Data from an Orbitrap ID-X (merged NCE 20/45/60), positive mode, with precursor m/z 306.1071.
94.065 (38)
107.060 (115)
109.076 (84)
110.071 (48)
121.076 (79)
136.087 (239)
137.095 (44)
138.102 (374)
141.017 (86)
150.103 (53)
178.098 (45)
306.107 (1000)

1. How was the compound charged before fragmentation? [M+H]+
2. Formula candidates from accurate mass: C15H16FN3OS (0.0 ppm), C9H16ClN7O3 (-1.6 ppm), C7H20FN5O3S2 (+2.2 ppm); 19 CHNOPSFCl formulas within 5 ppm
3. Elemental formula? C15H16FN3OS
4. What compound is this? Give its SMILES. Cn1nc2c(c1NC(=O)CSc1ccc(F)cc1)CCC2
